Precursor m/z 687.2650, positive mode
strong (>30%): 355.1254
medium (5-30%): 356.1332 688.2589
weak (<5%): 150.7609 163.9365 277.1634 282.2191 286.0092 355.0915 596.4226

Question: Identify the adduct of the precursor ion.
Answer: [2M+Na]+
Question: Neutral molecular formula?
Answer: C17H20N2O5
Question: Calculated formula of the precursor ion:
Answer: C34H40N4NaO10+
Question: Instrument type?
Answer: Bruker timsTOF Pro 2
Question: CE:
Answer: 20/40/60 eV combined
Question: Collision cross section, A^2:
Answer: 242.1
